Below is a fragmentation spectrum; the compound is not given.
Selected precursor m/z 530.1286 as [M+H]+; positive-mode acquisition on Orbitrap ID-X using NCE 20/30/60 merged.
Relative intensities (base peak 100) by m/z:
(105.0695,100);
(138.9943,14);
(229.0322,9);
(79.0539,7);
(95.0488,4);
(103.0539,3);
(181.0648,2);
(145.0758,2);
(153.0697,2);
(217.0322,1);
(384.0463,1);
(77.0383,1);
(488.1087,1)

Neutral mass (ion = [M+H]+): 530.1286 - 1.0073 = 529.1213 Da.
Candidate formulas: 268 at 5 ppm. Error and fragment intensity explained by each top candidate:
C16H20ClF4N9O5 +0.2 ppm, 99%
C20H24ClN5O10 +0.3 ppm, 99%
C19H24N5O11P +0.6 ppm, 99%
C29H24ClN3O3S -2.6 ppm, 99%
Fragment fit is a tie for C29H24ClN3O3S and C20H24ClN5O10. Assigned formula C29H24ClN3O3S (-2.6 ppm, RDBE 19).
Fragment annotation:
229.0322 C13H9O2S+, loss of C16H16ClN3O
138.9943 C7H4ClO+, loss of C22H21N3O2S
105.0695 C8H9+, loss of C21H16ClN3O3S
103.0539 C8H7+, loss of C21H18ClN3O3S
79.0539 C6H7+, loss of C23H18ClN3O3S
Which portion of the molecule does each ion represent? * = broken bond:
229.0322 *Cc1ccc(-c2ccccc2S(*)(=O)=O)cc1
138.9943 *C(=O)c1ccccc1Cl
105.0695 *Cc1ccc(C)cc1
103.0539 *Cc1ccc(C)cc1
Structure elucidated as Cc1ccc(CN(Cc2ccc(-c3ccccc3S(=O)(=O)NC#N)cc2)C(=O)c2ccccc2Cl)cc1; its formula is C29H24ClN3O3S.
